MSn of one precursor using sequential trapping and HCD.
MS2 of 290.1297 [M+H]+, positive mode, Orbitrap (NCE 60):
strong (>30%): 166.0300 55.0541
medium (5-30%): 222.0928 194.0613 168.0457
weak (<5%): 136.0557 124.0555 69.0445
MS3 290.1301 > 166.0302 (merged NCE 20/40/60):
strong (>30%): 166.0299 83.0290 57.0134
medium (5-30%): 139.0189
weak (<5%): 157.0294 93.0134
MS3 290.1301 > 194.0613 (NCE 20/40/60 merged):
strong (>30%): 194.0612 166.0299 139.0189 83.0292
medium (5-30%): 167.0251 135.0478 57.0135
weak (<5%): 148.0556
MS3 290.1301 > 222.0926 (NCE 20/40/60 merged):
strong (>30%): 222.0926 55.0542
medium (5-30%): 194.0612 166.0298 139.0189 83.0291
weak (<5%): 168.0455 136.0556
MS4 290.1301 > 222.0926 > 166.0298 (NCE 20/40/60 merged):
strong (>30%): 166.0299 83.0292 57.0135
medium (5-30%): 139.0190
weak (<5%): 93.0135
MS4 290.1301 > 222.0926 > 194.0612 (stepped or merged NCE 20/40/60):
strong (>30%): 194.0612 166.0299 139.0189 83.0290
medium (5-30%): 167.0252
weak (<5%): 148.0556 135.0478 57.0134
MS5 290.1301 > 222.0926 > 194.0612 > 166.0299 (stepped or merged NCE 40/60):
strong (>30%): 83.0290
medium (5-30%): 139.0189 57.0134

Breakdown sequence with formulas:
C15H17FN3O2+ -(C7H12N2)-> C8H5FNO2+
C15H17FN3O2+ -(C5H8N2)-> C10H9FNO2+
C15H17FN3O2+ -(C3H4N2)-> C12H13FNO2+ -(C4H8)-> C8H5FNO2+
C15H17FN3O2+ -(C3H4N2)-> C12H13FNO2+ -(C2H4)-> C10H9FNO2+ -(C2H4)-> C8H5FNO2+
formula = C15H16FN3O2
name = 3-(4-(1H-PYRAZOL-1-YL)PIPERIDIN-1-YL)-5-FLUOROBENZOIC ACID
smiles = O=C(O)c1cc(F)cc(N2CCC(n3cccn3)CC2)c1
